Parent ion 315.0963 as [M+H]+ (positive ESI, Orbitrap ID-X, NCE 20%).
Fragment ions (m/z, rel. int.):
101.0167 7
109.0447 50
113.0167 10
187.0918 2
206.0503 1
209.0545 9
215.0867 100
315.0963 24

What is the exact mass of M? 314.0889
m/z 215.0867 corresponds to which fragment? C14H12FO+
Formula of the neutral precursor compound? C17H15FN2OS
Functional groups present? aniline nitrogen, benzene ring, thiazole, aryl fluoride
Molecular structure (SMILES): Fc1ccccc1COc1ccccc1CNc1nccs1
